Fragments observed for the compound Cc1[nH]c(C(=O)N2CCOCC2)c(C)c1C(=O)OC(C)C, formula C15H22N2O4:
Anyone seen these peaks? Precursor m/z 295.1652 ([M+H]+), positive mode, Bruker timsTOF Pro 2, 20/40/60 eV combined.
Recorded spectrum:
strong (>30%): 166.051 [C8H8NO3+] 208.097 [C11H14NO3+] 295.166 [C15H23N2O4+]
medium (5-30%): 70.029 [C3H4NO+] 88.076 [C4H10NO+] 92.050 [C6H6N+] 114.055 [C5H8NO2+] 120.045 [C7H6NO+] 122.061 [C7H8NO+] 148.040 [C8H6NO2+] 253.118 [C12H17N2O4+]
weak (<5%): 82.065 [C5H8N+] 94.066 [C6H8N+]
Ion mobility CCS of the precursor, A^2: 174.4
